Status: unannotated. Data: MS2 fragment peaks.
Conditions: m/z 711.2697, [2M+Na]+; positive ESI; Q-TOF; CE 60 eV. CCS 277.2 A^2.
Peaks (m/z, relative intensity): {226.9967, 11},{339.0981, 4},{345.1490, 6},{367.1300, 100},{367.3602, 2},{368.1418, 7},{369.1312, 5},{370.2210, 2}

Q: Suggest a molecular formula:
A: C18H21ClN4O
Q: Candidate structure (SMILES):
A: O=C(NCC1CCN(C2CC2)C1)c1cc(-c2ccccc2Cl)[nH]n1
